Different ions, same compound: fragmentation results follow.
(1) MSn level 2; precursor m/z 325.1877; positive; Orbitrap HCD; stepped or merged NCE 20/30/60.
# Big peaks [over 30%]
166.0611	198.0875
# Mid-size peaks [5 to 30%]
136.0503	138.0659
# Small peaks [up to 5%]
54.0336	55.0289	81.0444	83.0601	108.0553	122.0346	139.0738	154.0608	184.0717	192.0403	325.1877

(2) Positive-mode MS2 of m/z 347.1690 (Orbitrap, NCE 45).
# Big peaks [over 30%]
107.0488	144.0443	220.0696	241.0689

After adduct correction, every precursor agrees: 324.1804 from 325.1877 as [M+H]+; 324.1798 from 347.1690 as [M+Na]+.
FORMULA	C15H24N4O4
FRAGMENTS	from the [M+H]+ precursor, 198.0875 C8H12N3O3+; 184.0717 C7H10N3O3+; 166.0611 C7H8N3O2+; 138.0659 C6H8N3O+; 136.0503 C6H6N3O+
SMILES	COC(=O)c1c(NC(=O)NCCCC(C)C)nc2n1CCOC2
